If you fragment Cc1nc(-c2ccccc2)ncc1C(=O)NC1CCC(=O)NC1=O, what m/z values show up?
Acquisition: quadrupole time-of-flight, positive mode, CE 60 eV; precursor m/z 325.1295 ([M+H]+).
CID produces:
strong (>30%): 66.034 [C4H4N+] 94.029 [C5H4NO+] 104.050 115.055 142.066 169.077 [C11H9N2+]
medium (5-30%): 67.018 [C4H3O+] 77.039 [C6H5+] 84.044 [C4H6NO+] 116.049 117.058 140.050 [C10H6N+] 168.069 [C11H8N2+] 197.071 [C12H9N2O+]
weak (<5%): 120.046 137.069
